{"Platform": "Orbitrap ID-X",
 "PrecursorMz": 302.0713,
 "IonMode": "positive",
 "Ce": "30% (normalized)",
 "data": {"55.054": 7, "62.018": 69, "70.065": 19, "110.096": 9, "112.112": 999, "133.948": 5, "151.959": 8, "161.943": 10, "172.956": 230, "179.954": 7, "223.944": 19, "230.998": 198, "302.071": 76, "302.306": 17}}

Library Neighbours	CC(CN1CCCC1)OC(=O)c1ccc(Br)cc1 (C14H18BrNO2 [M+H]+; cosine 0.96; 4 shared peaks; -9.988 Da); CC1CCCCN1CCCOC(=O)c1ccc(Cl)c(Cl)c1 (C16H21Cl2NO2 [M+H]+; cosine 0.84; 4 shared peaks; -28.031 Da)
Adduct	[M+H]+
Candidate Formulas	C21H7N3 (+0.1 ppm), C7H17Cl2N7S (-1.0 ppm), C14H17Cl2NO2 (+1.3 ppm); 25 CHNOPSFCl formulas within 5 ppm
Formula	C14H17Cl2NO2
Precursor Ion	C14H18Cl2NO2+
Fragments	230.998 C10H9Cl2O2+; 172.956 C7H3Cl2O+; 112.112 C7H14N+
Neutral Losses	C4H9N (pyrrolidine) to 230.998
Smiles	c1cc(C(=O)OC(C)CN2CCCC2)c(Cl)cc1Cl
